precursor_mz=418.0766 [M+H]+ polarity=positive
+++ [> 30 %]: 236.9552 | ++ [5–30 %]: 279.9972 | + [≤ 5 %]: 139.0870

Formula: C19H20BrN3O3
Fragments: 279.9972 C12H11BrNO2+, 236.9552 C10H6BrO2+, 139.0870 C7H11N2O+
Smiles: Cc1n[nH]c(C)c1C1COCCN1C(=O)c1oc2ccc(Br)cc2c1C
Name: 4-(5-bromo-3-methyl-1-benzofuran-2-carbonyl)-3-(3,5-dimethyl-1H-pyrazol-4-yl)morpholine
Instrument: Bruker timsTOF Pro 2
Collision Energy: 40 eV
Ccs: 198.9
